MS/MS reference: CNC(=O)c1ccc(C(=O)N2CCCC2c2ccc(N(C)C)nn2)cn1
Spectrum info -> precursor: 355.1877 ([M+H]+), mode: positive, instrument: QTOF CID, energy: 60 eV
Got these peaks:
77.039 → 24
79.054 → 26
80.049 → 19
91.055 → 27
93.058 → 19
106.066 → 47
108.045 → 17
116.050 → 17
118.053 → 67
118.065 → 30
119.062 → 33
131.061 → 66
132.069 → 79
132.082 → 42
133.078 → 94
146.073 → 28
160.087 → 57
161.095 → 100
174.103 → 30
176.119 → 73
Collision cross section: 193.4
